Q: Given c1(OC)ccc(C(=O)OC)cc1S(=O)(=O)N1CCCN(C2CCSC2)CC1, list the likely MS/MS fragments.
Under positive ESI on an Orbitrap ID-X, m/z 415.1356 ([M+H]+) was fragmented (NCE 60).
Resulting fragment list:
mass: 44.9791 53.0383 58.9947 85.0102 87.0258 91.0538 99.0912
I: 14 3 4 7 100 4 3
ion: [CHS+] [C4H5+] [C2H3S+] [C4H5S+] [C4H7S+] [C7H7+] [C5H11N2+]
